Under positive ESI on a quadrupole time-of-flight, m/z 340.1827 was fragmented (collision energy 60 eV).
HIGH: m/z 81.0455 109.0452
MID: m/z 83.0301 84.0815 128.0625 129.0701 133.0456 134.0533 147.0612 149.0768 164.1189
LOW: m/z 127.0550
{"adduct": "[M+H]+", "neutral_mass": "339.1747", "precursor_ion": "C20H23FN3O+", "fragments": "149.0768 C10H10F+; 134.0533 C9H7F+; 129.0701 C10H9+; 109.0452 C7H6F+; 84.0815 C5H10N+", "diagnostic_ions": "109.0452 = fluorobenzyl, 84.0815 = tetrahydropyridinium (piperidine type)", "formula": "C20H22FN3O", "rdbe": "11", "groups": "amide, benzene ring, piperidine, pyrimidine, aryl fluoride", "smiles": "O=C(C1CC(c2ccc(F)cc2)C1)N1CCCCC1c1ncccn1", "name": "2-{1-[3-(4-fluorophenyl)cyclobutanecarbonyl]piperidin-2-yl}pyrimidine"}
